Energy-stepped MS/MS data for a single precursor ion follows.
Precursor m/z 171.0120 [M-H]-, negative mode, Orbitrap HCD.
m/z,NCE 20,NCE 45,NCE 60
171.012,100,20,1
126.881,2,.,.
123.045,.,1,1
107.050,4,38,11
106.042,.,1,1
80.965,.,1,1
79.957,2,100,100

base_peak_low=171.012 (C7H7O3S-); base_peak_high=79.957 (O3S-)
fragments: 79.957 O3S-
formula: C7H8O3S
smiles: Cc1ccc(S(=O)(=O)O)cc1
name: P-toluenesulfonic acid
